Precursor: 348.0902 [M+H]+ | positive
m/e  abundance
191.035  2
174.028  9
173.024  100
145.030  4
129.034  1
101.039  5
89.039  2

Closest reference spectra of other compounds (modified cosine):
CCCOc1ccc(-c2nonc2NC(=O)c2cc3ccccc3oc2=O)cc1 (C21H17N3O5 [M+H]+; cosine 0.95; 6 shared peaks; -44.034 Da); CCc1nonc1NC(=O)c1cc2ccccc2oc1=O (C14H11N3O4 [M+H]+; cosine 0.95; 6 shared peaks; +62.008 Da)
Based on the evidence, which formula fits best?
C17H17NO5S
What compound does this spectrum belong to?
N-cyclopropyl-N-(1,1-dioxo-1lambda6-thiolan-3-yl)-2-oxo-2H-chromene-3-carboxamide
In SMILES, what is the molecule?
O=C(c1cc2ccccc2oc1=O)N(C1CC1)C1CCS(=O)(=O)C1
Instrument:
Bruker timsTOF Pro 2
Collision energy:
40 eV
Collision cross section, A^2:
175.7
